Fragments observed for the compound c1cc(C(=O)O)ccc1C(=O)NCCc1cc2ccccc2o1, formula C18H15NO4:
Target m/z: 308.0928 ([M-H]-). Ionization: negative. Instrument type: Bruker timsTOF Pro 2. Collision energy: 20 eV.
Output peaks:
m/z, intensidad, asignación
120.046, 28, C7H6NO-
131.051, 100, C9H7O-
264.103, 24, C17H14NO2-
308.093, 47, C18H14NO4-
